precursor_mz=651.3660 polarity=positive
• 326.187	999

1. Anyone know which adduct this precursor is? [2M+H]+
2. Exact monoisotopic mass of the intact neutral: 325.1790
3. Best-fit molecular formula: C19H23N3O2
4. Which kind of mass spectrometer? Bruker timsTOF Pro 2
5. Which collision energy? 20 eV
6. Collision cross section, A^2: 258.2
